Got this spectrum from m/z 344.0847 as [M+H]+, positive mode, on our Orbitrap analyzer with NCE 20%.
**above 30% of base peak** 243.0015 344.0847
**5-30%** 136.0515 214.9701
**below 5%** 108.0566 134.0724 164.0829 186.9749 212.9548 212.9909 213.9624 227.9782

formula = C15H22BrNO3
smiles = c1(CNCC2CCCO2)cc(Br)cc(OC)c1OCC
